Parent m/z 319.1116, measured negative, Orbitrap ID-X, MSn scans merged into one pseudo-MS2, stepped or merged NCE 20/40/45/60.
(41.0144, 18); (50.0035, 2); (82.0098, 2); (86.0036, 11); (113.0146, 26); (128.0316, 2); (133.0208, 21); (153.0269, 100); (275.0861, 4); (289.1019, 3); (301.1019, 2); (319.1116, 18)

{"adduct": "[M-H]-", "formula": "C14H14F2N6O", "fragments": "275.0861 C12H9F2N6-, 86.0036 C6N-", "smiles": "Cn1ncc2c(NCCO)nc(Nc3ccc(F)c(F)c3)nc21"}
